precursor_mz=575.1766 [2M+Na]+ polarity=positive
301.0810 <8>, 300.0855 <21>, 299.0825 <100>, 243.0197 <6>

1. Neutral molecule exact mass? 276.0932
2. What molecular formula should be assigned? C14H16N2O2S
3. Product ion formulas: 299.0825 C14H16N2NaO2S+; 243.0197 C10H8N2NaO2S+
4. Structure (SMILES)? CC1(C)CCN1C(=O)Cc1coc(-c2cccs2)n1
5. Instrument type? Bruker timsTOF Pro 2
6. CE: 20/40/60 eV combined
7. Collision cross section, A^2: 227.4
